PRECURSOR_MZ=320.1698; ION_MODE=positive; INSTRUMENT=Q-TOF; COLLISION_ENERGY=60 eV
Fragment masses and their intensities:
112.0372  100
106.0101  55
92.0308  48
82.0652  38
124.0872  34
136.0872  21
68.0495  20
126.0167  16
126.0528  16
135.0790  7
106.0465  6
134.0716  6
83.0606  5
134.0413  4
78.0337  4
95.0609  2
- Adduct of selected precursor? [M+H]+
- Molecular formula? C13H20F3N5O
- What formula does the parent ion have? C13H21F3N5O+
- Key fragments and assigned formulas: 136.0872 C7H10N3+; 126.0167 C3H3F3NO+; 124.0872 C6H10N3+; 112.0372 C3H5F3N+; 106.0101 C3H2F2NO+; 92.0308 C3H4F2N+; 82.0652 C5H8N+; 68.0495 C4H6N+
- Does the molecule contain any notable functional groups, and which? amide, tertiary amine, trifluoromethyl
- SMILES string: CC(C(=O)NCC(F)(F)F)N(C)Cc1nnc(C2CC2)n1C
